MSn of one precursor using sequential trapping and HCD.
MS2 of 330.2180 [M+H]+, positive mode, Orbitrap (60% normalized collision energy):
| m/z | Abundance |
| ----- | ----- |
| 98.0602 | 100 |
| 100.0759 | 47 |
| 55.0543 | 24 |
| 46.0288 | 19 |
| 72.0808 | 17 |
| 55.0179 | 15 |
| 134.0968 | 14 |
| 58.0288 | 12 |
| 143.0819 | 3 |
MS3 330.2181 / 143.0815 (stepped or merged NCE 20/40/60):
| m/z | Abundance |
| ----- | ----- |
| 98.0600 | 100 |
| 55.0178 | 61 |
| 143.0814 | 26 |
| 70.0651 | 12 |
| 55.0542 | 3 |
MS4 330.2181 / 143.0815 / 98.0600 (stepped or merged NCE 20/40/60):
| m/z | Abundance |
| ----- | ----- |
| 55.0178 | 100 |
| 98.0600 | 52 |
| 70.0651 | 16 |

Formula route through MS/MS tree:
C19H28N3O2+, minus C13H17N gives C6H11N2O2+, minus CH3NO gives C5H8NO+
Q: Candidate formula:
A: C19H27N3O2
Q: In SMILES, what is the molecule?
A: CCC(CNC(=O)C1CCCC(=O)N1)N1CCc2ccccc2C1
